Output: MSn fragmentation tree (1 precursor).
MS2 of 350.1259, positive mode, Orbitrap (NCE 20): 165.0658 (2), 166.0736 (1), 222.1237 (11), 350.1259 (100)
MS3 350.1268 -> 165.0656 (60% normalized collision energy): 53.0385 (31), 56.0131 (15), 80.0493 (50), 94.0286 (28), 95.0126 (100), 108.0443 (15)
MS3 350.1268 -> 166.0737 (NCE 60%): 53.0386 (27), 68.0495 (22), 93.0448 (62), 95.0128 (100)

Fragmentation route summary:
C17H21ClN3O3+ -(C9H12ClNO)-> C8H9N2O2+
Which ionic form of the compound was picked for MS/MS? [M+H]+. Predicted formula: C17H20ClN3O3. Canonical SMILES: Cc1nnc(C23COCC2CN(CCOc2ccc(Cl)cc2)C3)o1.
